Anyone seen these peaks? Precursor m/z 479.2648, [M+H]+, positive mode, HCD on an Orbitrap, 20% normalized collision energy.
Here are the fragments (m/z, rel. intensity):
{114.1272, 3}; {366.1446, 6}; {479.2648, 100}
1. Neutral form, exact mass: 478.2580
2. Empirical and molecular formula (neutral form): C27H34N4O4
3. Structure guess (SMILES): CCC1CCCCN1CCCNC(=O)c1ccc2c(=O)n(Cc3ccc(OC)cc3)c(=O)[nH]c2c1
